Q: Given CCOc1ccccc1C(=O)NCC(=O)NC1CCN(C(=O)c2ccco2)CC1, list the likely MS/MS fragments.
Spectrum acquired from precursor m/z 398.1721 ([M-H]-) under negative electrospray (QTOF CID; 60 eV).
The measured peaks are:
74.0247|3 92.0264|3 93.0344|100 102.0339|5 118.0300|10 121.0289|5 127.0871|3 132.0450|6 148.0394|3 150.0548|5 193.0985|20 250.1212|9.
Collision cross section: 200.5
